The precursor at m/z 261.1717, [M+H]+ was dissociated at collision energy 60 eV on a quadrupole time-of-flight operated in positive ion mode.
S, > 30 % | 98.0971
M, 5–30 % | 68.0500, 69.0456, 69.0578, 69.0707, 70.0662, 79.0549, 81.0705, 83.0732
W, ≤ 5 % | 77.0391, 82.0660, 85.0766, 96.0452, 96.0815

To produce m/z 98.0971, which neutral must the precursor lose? C8H9N3O. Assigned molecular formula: C14H20N4O. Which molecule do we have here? 5-[3-(1H-imidazol-1-yl)-4-methylpiperidin-1-yl]-5-oxopentanenitrile. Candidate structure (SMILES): CC1CCN(C(=O)CCCC#N)CC1n1ccnc1.
